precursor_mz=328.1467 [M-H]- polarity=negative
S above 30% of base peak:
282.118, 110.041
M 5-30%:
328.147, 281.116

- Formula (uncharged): C18H20FN3O2
- Which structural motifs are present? methoxy, aniline nitrogen, urea, benzene ring, pyrrolidine, aryl fluoride
- Connectivity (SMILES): COc1ccccc1N1CCC(NC(=O)Nc2cccc(F)c2)C1
- MS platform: Orbitrap ID-X
- Collision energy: 15% (normalized)
